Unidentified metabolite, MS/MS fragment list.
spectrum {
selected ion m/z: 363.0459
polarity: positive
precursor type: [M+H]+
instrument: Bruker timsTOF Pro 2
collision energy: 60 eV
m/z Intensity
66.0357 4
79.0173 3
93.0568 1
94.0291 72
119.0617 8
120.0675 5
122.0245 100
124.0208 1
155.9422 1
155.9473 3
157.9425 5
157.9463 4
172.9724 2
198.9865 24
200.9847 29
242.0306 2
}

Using [M+H]+, the arithmetic 363.0459 - 1.0073 gives 362.0386 Da for M.
Elemental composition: C15H15BrN4O2, +2.2 ppm, RDBE 10.
Given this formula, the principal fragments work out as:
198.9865 C7H8BrN2+, loss of C8H8N2O2
122.0245 C6H4NO2+, loss of C9H12BrN3
120.0675 C7H8N2+, loss of C8H8BrN2O2
119.0617 C7H7N2+, loss of C8H9BrN2O2
94.0291 C5H4NO+, loss of C10H12BrN3O
Identified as O=C(c1ccc(O)nc1)N1CCN(c2ccc(Br)cn2)CC1 (molecular formula C15H15BrN4O2).
